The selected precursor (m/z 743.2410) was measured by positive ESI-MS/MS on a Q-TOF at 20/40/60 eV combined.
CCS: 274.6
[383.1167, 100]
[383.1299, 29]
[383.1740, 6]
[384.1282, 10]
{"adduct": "[2M+Na]+", "neutral_mass": "360.1256", "formula": "C17H20N4O3S", "precursor_ion": "C34H40N8NaO6S2+"}
